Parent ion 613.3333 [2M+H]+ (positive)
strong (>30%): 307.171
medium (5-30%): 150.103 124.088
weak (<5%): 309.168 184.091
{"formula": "C14H22N6S", "fragments": "307.171 C14H23N6S+, 184.091 C8H14N3S+, 150.103 C8H12N3+, 124.088 C6H10N3+", "smiles": "CC(Nc1nc(C(C)(C)C)ns1)c1nnc2n1CCCC2", "name": "3-tert-butyl-N-(1-{5H,6H,7H,8H-[1,2,4]triazolo[4,3-a]pyridin-3-yl}ethyl)-1,2,4-thiadiazol-5-amine", "instrument": "Bruker timsTOF Pro 2", "collision_energy": "stepped 20/40/60 eV", "ccs": "235.4"}
